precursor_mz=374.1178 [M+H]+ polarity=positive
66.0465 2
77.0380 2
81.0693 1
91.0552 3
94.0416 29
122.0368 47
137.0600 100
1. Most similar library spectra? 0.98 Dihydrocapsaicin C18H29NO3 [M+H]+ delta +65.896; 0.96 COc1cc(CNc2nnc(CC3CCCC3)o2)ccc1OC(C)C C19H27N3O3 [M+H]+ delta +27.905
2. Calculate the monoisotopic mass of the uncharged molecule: 373.1096
3. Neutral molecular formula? C18H19N3O4S
4. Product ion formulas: 137.0600 C8H9O2+
5. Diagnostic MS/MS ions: 91.0552 = benzyl/tropylium
6. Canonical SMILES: COc1ccc(CN2CCOCC2c2nc(-c3cccs3)no2)cc1O
7. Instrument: Bruker timsTOF Pro 2
8. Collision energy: 60 eV
9. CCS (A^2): 188.7
